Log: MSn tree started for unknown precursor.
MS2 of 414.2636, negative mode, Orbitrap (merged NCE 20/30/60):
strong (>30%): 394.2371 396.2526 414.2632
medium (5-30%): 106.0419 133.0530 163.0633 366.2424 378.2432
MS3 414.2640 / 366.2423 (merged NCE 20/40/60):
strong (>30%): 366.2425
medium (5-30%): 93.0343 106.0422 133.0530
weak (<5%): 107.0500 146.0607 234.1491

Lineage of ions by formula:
C25H36NO4-, minus CH4O2 gives C24H32NO2-
adduct: [M-H]-
formula: C25H37NO4
name: salmeterol
smiles: C(O)(CNCCCCCCOCCCCc1ccccc1)c1ccc(O)c(CO)c1
